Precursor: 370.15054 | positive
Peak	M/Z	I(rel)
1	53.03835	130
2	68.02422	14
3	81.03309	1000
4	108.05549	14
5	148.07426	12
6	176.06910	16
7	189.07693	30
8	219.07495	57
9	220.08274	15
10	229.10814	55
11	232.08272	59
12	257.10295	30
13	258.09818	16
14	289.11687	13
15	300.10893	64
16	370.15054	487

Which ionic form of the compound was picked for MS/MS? [M+H]+. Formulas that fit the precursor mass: C15H23ClF3N3O2 (+0.5 ppm), C18H19N5O4 (-1.2 ppm), C8H20ClF4N9O (+4.7 ppm); 38 CHNOPSFCl formulas within 5 ppm. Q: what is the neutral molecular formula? C18H19N5O4. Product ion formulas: 300.10893 C14H14N5O3+, 81.03309 C5H5O+, 53.03835 C4H5+. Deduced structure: CC(=O)C(C)n1c(=O)c2c(nc3n(Cc4ccco4)c(C)cn23)n(C)c1=O. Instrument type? Orbitrap ID-X, MSn scans merged into one pseudo-MS2. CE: stepped or merged NCE 20/30/40/45/60.
